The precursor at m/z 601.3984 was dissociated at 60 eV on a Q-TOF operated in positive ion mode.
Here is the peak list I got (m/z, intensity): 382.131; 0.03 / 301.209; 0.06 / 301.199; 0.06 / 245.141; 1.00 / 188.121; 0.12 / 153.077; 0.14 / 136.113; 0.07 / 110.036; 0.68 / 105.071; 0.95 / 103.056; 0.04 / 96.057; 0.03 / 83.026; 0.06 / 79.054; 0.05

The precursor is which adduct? [2M+H]+
Monoisotopic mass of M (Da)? 300.1950
Precursor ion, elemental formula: C34H49N8O2+
Annotated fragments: 245.141 C13H17N4O+, 153.077 C6H9N4O+, 136.113 C9H14N+, 110.036 C4H4N3O+, 105.071 C8H9+, 103.056 C8H7+, 83.026 C3H3N2O+, 79.054 C6H7+
What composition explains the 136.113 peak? C9H14N+
Provide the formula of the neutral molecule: C17H24N4O
DBE: 8
Groups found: urea, benzene ring, pyrazole
What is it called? 3-(1-tert-butyl-1H-pyrazol-4-yl)-1-methyl-1-[(2-methylphenyl)methyl]urea
Candidate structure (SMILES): Cc1ccccc1CN(C)C(=O)Nc1cnn(C(C)(C)C)c1
